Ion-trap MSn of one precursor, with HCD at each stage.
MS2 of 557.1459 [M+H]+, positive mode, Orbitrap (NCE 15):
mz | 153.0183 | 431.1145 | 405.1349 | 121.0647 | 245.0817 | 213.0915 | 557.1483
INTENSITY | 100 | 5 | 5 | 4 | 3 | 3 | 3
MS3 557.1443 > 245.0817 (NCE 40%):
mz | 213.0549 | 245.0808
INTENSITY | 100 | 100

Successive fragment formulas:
C31H25O10+ -(C17H12O6)-> C14H13O4+
Q: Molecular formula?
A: C31H24O10
Q: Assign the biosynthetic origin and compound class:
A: Shikimates and Phenylpropanoids / Flavonoids
Q: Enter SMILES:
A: c12cc(O)cc(O)c1C(=O)C(C1C(=O)c3c(O)cc(O)cc3OC1c1ccc(OC)cc1)C(c1ccc(O)cc1)O2
Q: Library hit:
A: Sikokianin C
